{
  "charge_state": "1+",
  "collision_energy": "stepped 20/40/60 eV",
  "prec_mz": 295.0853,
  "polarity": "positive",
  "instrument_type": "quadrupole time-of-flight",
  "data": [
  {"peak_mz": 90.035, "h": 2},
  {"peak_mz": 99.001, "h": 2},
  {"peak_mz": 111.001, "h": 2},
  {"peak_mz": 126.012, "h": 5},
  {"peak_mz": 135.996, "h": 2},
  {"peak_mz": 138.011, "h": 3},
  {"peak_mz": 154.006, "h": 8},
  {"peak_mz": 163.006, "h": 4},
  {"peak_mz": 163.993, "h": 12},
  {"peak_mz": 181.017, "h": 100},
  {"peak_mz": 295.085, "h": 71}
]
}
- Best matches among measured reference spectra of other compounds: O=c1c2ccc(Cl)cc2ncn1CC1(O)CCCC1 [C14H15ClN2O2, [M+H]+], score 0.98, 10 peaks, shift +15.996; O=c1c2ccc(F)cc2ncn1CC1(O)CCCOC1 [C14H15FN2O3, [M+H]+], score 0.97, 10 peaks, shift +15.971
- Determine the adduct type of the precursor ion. [M+H]+
- What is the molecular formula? C14H15ClN2O3
- Propose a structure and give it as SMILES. O=c1c2ccc(Cl)cc2ncn1CC1(O)CCCOC1
